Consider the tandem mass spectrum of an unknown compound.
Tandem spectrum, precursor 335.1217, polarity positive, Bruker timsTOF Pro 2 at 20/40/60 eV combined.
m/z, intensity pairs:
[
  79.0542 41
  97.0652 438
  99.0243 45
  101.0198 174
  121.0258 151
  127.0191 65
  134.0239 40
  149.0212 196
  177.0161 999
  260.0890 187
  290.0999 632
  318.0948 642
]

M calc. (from [M+H]+): 335.1217 - 1.0073 = 334.1144 Da
Formula: C14H17F3N2O4, +1.1 ppm, RDBE 6 (one of 76 candidates at 10 ppm).
Consistent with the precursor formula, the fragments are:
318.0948 C14H15F3NO4+, loss of ammonia (H3N)
290.0999 C13H15F3NO3+, loss of formamide (or NH3 + CO) (CH3NO)
260.0890 C12H13F3NO2+, loss of C2H5NO2
177.0161 C7H4F3O2+, loss of C7H14N2O2
149.0212 C6H4F3O+, loss of C8H14N2O3
121.0258 C5H4F3+, loss of C9H14N2O4
101.0198 C5H3F2+, loss of C9H15FN2O4
97.0652 C6H9O+, loss of C8H9F3N2O3
79.0542 C6H7+, loss of C8H11F3N2O4
Correct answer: Cc1cc(C(=O)NCC2(C(N)=O)CCOCC2)c(C(F)(F)F)o1 with formula C14H17F3N2O4
